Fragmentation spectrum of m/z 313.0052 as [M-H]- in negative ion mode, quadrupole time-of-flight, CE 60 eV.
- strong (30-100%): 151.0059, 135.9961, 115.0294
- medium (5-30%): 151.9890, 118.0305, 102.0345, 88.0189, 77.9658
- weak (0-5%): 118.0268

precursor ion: C12H10ClN2O4S-
formula: C12H11ClN2O4S
smiles: O=S(=O)(c1ccc(C#N)cc1Cl)N1CCC(C(=O)O)C1
